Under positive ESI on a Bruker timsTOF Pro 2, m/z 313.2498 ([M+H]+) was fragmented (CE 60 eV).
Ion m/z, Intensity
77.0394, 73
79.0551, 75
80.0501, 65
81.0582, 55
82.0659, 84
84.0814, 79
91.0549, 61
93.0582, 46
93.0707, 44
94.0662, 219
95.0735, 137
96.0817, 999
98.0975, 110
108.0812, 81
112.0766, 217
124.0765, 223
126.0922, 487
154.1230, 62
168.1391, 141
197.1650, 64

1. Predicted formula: C17H32N2O3
2. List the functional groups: amide; alcohol; tertiary amine; piperidine
3. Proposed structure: CC(C)N(C)C(=O)C1CCN(CC(O)C2(O)CCCC2)CC1
